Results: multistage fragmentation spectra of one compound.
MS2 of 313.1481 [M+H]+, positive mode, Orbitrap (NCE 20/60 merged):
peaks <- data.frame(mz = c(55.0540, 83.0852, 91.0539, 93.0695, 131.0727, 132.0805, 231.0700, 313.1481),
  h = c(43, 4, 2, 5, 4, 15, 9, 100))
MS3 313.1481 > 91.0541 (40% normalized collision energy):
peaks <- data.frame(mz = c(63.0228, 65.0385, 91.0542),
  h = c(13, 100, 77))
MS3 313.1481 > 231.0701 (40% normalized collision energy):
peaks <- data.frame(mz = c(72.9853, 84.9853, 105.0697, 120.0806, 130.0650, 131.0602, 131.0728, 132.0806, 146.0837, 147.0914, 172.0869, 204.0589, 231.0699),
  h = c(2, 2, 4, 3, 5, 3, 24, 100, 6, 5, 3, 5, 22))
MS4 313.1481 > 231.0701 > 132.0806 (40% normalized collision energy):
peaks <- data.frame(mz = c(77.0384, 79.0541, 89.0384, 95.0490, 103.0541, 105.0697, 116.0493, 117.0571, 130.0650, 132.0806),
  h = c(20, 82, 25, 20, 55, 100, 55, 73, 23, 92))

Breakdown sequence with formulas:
C17H21N4S+ -(C10H14N4S)-> C7H7+
C17H21N4S+ -(C6H10)-> C11H11N4S+
1. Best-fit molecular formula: C17H20N4S
2. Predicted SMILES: n12nc(C3CCCCC3)sc1nnc2-c1cc(C)cc(C)c1
